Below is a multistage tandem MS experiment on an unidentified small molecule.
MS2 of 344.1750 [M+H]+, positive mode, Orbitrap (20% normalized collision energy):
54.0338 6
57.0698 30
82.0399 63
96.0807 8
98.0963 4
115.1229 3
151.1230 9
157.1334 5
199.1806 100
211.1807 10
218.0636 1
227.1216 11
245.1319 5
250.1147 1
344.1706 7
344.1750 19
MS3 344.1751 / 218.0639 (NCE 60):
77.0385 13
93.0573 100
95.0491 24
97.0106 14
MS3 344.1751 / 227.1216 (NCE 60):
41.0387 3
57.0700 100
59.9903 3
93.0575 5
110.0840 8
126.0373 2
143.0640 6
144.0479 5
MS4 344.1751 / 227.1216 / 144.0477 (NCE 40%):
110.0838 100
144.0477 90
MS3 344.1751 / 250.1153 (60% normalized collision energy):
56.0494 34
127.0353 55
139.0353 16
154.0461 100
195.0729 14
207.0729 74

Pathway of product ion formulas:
C14H26N5O3S+, minus C3H7N3O2 gives C11H19N2OS+, minus C5H9N gives C6H10NOS+
{"formula": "C14H25N5O3S", "smiles": "Cn1nncc1S(=O)(=O)N1CCCC(CNC(=O)C(C)(C)C)C1"}
